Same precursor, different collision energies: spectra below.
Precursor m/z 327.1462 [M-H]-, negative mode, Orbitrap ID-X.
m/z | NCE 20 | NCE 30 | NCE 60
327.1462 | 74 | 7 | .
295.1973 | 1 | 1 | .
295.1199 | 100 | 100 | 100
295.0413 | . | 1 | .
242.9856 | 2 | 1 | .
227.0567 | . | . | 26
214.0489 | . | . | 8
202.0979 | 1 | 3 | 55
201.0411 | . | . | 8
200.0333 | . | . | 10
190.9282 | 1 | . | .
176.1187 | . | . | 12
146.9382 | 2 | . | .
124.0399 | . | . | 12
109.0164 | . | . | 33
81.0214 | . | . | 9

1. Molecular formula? C17H20N4O3
2. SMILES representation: COc1cc[nH]c(=O)c1C(=O)Nc1cc(C2CC3CCC2C3)[nH]n1
